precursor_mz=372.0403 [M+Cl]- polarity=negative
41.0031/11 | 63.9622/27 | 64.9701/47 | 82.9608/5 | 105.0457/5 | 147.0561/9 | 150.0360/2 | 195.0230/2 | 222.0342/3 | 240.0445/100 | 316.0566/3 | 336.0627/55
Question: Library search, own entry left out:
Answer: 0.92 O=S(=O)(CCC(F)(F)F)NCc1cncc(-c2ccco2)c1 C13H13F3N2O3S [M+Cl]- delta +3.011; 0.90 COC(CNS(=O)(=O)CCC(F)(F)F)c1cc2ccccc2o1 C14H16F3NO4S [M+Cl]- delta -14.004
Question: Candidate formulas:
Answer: C12H14F3N3O3S (+0.3 ppm), C18H7N7O (-0.9 ppm), C15H16NO6P (-1.9 ppm), C10H16F4NO5P (+2.0 ppm), C8H21FN3O4PS2 (+4.1 ppm); 44 CHNOPSFCl formulas within 5 ppm
Question: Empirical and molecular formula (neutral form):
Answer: C12H14F3N3O3S
Question: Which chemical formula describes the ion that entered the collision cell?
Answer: C12H14ClF3N3O3S-
Question: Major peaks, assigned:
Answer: 336.0627 C12H13F3N3O3S-; 316.0566 C12H12F2N3O3S-; 147.0561 C8H7N2O-; 105.0457 C6H5N2-; 64.9701 HO2S-; 63.9622 O2S-
Question: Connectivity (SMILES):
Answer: Cn1nccc1-c1ccc(CNS(=O)(=O)CCC(F)(F)F)o1
Question: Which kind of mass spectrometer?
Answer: Orbitrap ID-X, MSn scans merged into one pseudo-MS2
Question: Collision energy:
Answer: NCE 15/20/40/60 merged
